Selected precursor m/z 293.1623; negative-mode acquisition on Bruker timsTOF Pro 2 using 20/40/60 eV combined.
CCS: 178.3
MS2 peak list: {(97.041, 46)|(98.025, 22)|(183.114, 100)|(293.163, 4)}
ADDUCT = [M-H]-
NEUTRAL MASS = 294.1692
FORMULA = C14H22N4O3
PRECURSOR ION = C14H21N4O3-
RDBE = 6
SMILES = Cc1noc(CCNC(=O)C2CC(=O)N(CC(C)C)C2)n1
